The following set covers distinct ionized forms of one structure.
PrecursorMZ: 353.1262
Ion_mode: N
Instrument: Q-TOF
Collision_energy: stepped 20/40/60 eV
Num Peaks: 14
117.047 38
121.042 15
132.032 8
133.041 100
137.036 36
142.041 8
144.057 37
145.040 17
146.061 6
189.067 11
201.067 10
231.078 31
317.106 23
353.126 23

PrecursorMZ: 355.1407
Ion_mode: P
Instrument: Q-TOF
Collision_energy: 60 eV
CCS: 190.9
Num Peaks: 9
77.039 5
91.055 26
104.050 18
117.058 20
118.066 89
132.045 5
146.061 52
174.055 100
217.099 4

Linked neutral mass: 354.1335 from 353.1262 as [M-H]-; 354.1334 from 355.1407 as [M+H]+
FORMULA	C18H18N4O4
FRAGMENTS	from the [M+H]+ precursor, 174.055 C10H8NO2+; 146.061 C9H8NO+; 118.066 C8H8N+; 117.058 C8H7N+; 91.055 C7H7+
SMILES	O=C1CCc2cc(C(=O)NCCNc3ccccc3[N+](=O)[O-])ccc2N1
